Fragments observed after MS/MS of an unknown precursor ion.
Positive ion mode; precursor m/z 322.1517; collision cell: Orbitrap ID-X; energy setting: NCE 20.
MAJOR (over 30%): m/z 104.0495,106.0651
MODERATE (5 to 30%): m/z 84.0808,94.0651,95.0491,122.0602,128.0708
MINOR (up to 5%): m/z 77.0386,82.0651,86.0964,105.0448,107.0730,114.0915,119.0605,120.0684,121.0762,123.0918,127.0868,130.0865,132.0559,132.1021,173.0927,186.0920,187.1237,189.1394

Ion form [M+H]+; neutral M computed as 322.1517 - 1.0073 = 321.1444.
16 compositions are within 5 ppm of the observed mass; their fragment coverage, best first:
C14H19N5O4 +2.2 ppm, 100%
C12H21F2N5OS +2.9 ppm, 93%
C15H15N9 -1.9 ppm, 84%
C17H18F3N3 -2.7 ppm, 84%
Annotation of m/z 128.0708 as C6H10NO2+ requires C14H19N5O4; C12H21F2N5OS cannot supply it.
The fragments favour C14H19N5O4 (+2.2 ppm; RDBE 8).
Explaining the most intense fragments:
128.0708 C6H10NO2+, loss of C8H10N4O2
127.0868 C6H11N2O+, loss of C8H9N3O3
122.0602 C7H8NO+, loss of C7H12N4O3
106.0651 C7H8N+, loss of C7H12N4O4
104.0495 C7H6N+, loss of C7H14N4O4
95.0491 C6H7O+, loss of C8H13N5O3
94.0651 C6H8N+, loss of C8H12N4O4
84.0808 C5H10N+, loss of C9H10N4O4
82.0651 C5H8N+, loss of C9H12N4O4
Annotated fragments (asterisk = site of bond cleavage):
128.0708 *CCCCC(N)C(=O)O
84.0808 *CCCCC(*)N
82.0651 *CCCCC(*)N
Compound: [N-]=[N+]=Nc1ccccc1COC(=O)NCCCCC(N)C(=O)O; Formula: C14H19N5O4
